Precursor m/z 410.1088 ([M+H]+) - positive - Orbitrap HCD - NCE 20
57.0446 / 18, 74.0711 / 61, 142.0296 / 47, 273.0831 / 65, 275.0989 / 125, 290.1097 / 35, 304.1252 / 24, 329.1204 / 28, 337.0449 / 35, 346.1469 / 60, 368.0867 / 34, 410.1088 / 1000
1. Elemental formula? C17H17F2N5O3S
2. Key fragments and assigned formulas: 368.0867 C16H16F2N3O3S+, 346.1469 C17H18F2N5O+, 337.0449 C15H11F2N2O3S+, 275.0989 C15H13F2N2O+, 273.0831 C15H11F2N2O+, 74.0711 C2H8N3+
3. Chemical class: Benzenoids > Benzene and substituted derivatives > Anilides
4. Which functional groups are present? amide, sulfonamide, guanidine, benzene ring, pyridine, aryl fluoride
5. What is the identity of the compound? Verubecestat
6. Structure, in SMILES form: CN1C(N)=NC(C)(c2cc(NC(=O)c3ccc(F)cn3)ccc2F)CS1(=O)=O
